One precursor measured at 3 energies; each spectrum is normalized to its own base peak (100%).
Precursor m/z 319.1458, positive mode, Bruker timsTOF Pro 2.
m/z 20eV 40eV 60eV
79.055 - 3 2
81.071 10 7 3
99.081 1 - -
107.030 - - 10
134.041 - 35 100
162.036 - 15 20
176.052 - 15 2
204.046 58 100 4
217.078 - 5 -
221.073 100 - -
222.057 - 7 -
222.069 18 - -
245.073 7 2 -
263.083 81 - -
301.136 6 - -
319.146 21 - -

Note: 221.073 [C11H10FN2O2+] is the top peak at low CE, replaced by 134.041 [C8H5FN+] once the energy is high.
adduct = [M+H]+
formula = C17H19FN2O3
smiles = Cc1oc(-c2ccccc2F)nc1C(=O)NC1COC(C)(C)C1
